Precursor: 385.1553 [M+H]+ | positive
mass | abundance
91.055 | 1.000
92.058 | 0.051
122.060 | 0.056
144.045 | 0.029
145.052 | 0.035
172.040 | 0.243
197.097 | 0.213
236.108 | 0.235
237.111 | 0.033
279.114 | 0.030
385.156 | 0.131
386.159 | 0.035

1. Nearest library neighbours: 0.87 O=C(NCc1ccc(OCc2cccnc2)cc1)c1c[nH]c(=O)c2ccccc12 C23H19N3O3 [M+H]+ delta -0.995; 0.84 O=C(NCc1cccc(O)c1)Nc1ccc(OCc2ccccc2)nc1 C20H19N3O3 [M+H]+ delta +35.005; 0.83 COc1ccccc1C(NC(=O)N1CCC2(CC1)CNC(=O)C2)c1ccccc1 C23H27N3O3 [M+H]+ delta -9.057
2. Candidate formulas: C19H23F3N2OS (-0.8 ppm), C24H20N2O3 (+1.6 ppm), C20H24F3O2P (+3.7 ppm); 113 CHNOPSFCl formulas within 10 ppm
3. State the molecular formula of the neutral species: C24H20N2O3
4. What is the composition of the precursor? C24H21N2O3+
5. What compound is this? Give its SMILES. O=C(NCc1ccc(OCc2ccccc2)cc1)c1c[nH]c(=O)c2ccccc12
6. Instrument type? Bruker timsTOF Pro 2
7. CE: 20/40/60 eV combined
8. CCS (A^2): 179.8
